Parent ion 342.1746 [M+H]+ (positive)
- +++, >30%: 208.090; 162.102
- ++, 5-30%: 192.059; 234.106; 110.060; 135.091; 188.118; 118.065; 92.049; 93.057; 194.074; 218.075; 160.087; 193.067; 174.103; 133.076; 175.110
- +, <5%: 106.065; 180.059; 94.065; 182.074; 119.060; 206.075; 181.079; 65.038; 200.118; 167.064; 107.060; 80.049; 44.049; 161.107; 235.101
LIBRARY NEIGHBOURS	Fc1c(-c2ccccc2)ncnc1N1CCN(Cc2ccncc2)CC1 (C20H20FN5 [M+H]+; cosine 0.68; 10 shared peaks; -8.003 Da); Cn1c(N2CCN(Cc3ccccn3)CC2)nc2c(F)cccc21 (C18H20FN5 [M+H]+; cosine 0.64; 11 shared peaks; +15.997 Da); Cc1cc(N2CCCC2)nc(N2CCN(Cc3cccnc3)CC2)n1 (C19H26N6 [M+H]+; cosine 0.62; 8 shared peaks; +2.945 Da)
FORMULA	C18H23N5S
NAME	4-cyclopropyl-2-(methylsulfanyl)-6-{4-[(pyridin-2-yl)methyl]piperazin-1-yl}pyrimidine
SMILES	CSc1nc(C2CC2)cc(N2CCN(Cc3ccccn3)CC2)n1
INSTRUMENT	Orbitrap ID-X
COLLISION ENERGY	NCE 60%
